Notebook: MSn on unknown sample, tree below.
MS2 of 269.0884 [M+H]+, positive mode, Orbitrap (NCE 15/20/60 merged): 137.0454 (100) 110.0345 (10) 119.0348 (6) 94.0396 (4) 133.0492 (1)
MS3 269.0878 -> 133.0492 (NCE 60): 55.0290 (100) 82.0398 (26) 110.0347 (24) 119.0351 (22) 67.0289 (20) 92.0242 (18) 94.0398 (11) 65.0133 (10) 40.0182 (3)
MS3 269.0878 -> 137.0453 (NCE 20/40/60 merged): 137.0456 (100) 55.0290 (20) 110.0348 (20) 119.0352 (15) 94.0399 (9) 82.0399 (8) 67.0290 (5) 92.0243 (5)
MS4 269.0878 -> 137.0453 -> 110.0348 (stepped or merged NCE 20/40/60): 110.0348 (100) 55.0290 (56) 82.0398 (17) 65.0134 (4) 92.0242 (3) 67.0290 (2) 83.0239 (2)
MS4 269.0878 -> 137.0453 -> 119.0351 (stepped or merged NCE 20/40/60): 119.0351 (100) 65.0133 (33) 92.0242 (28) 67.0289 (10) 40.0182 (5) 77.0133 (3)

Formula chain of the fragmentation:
C10H13N4O5+ -(C5H4N4O)-> C5H9O4+
C10H13N4O5+ -(C5H8O4)-> C5H5N4O+ -(CHN)-> C4H4N3O+
C10H13N4O5+ -(C5H8O4)-> C5H5N4O+ -(H2O)-> C5H3N4+
Empirical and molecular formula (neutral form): C10H12N4O5
Structural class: Nucleosides, nucleotides, and analogues / Purine nucleosides
Pathway/superclass/class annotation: Carbohydrates; Nucleosides
Compound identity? inosine
SMILES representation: n1cn(C2OC(CO)C(O)C2O)c2[nH]cnc(=O)c12
